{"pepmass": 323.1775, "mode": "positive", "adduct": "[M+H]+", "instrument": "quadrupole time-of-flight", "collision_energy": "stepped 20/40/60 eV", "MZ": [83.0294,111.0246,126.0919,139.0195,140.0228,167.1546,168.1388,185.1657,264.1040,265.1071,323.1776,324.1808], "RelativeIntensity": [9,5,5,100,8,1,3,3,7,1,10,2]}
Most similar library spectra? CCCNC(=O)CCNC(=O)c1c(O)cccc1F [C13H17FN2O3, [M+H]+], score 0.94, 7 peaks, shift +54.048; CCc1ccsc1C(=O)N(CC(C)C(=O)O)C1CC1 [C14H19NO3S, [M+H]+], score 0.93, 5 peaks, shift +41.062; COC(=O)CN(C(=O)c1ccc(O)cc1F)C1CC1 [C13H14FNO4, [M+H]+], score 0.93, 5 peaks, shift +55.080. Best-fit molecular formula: C17H23FN2O3. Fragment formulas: 264.1040 C14H15FNO3+, 139.0195 C7H4FO2+, 83.0294 C5H4F+. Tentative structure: CC(C)NC(=O)C1CCCC(NC(=O)c2ccc(O)cc2F)C1. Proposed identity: 2-fluoro-4-hydroxy-N-{3-[(propan-2-yl)carbamoyl]cyclohexyl}benzamide.
